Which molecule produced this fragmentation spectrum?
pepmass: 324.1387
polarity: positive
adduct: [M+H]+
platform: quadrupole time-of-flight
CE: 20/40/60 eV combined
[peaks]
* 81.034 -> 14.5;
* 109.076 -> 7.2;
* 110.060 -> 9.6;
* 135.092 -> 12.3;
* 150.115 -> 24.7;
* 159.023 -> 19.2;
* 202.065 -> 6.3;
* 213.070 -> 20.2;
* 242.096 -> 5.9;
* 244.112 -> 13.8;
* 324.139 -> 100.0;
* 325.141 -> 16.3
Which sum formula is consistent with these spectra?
C15H21N3O3S
Proposed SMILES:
c1(CN(C)S(=O)(=O)c2c(C)nn(CCC=C)c2C)ccco1
